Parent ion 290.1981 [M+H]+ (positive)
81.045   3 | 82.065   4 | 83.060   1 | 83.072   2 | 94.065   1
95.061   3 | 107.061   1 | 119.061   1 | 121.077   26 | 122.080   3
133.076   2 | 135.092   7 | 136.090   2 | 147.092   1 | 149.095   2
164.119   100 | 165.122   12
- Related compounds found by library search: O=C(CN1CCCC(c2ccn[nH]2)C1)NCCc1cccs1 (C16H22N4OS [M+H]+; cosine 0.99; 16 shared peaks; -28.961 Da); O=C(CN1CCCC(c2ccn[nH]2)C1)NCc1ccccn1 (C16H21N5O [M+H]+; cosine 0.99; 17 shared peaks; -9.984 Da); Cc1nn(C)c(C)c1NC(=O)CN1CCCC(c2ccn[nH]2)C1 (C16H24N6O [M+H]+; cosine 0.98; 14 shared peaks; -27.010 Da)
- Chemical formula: C15H23N5O
- Exercise: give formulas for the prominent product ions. 164.119 C9H14N3+, 135.092 C8H11N2+, 121.077 C7H9N2+
- rdbe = 7
- Enter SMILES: CC(C)(C)c1nnc(CN2CCCC(c3ccn[nH]3)C2)o1
- Exam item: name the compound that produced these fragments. 1-[(5-tert-butyl-1,3,4-oxadiazol-2-yl)methyl]-3-(1H-pyrazol-5-yl)piperidine
- Which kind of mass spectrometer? Bruker timsTOF Pro 2
- Which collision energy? 40 eV
- CCS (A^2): 174.2
